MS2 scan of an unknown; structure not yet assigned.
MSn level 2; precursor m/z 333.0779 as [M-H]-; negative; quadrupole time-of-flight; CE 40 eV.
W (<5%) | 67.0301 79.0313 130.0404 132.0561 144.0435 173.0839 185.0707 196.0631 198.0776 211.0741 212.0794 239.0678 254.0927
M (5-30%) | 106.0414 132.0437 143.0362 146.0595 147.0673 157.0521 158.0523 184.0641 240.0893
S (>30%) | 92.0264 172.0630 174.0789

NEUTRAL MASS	334.0848
PRECURSOR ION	C13H13N6O3S-
FRAGMENTS	174.0789 C8H8N5-, 172.0630 C8H6N5-, 157.0521 C8H5N4-, 147.0673 C7H7N4-, 143.0362 C7H3N4-, 92.0264 C4H2N3-, 79.0313 C4H3N2-
FORMULA	C13H14N6O3S
RDBE	10
GROUPS	sulfonamide; pyrazole; pyrimidine
SMILES	Cc1noc(C)c1S(=O)(=O)Nc1nccc(-c2cnn(C)c2)n1
